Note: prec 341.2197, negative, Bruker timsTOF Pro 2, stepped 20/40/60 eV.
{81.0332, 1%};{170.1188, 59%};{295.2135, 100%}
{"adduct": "[M+HCOO]-", "neutral_mass": "296.2212", "candidate_formulas": "C15H28N4O2 (+0.9 ppm), C8H28N10S (-1.4 ppm), C12H29FN4O3 (-2.9 ppm), C8H25FN10O (+6.1 ppm), C13H27F3N4 (+9.2 ppm); 7 CHNOPSFCl formulas within 10 ppm", "formula": "C15H28N4O2", "fragments": "295.2135 C15H27N4O2-, 170.1188 C9H16NO2-", "smiles": "CCCn1cc(NC(=O)NCC(C)(O)CCC(C)C)cn1", "name": "3-(2-hydroxy-2,5-dimethylhexyl)-1-(1-propyl-1H-pyrazol-4-yl)urea"}
